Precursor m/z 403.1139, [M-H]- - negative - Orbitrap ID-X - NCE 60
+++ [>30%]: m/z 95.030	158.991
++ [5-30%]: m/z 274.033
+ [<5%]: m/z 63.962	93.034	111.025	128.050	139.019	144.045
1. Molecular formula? C20H21FN2O4S
2. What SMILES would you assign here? COCCCNC(=O)Cn1cc(S(=O)(=O)c2ccc(F)cc2)c2ccccc21
